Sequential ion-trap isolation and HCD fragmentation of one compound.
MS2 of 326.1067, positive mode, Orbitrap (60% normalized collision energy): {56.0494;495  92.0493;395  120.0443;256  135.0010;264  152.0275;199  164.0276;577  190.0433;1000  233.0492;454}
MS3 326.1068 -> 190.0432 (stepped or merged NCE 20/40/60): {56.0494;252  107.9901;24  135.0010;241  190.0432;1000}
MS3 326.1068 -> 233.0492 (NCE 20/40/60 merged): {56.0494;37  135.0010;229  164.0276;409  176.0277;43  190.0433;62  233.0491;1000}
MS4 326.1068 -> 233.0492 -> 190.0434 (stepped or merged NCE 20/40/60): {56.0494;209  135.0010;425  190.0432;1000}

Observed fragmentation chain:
C16H16N5OS+ -(C7H8N2O)-> C9H8N3S+
C16H16N5OS+ -(C6H7N)-> C10H9N4OS+ -(CHNO)-> C9H8N3S+
adduct	[M+H]+
formula	C16H15N5OS
smiles	O=C(Cc1cccnc1)NC1CN(c2ncnc3ccsc23)C1
